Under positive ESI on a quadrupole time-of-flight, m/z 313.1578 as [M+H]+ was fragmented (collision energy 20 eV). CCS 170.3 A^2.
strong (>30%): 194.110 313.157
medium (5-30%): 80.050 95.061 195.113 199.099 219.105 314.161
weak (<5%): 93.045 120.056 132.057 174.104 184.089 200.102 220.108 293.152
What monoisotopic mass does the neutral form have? 312.1499. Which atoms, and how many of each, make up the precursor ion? C16H18FN6+. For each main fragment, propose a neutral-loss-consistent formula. 219.105 C11H12FN4+, 199.099 C11H11N4+, 194.110 C10H13FN3+, 132.057 C7H6N3+, 95.061 C5H7N2+, 80.050 C5H6N+. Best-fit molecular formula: C16H17FN6. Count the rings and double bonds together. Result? 11. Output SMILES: N#Cc1cccnc1NCC1CC(F)CN1Cc1cncnc1.
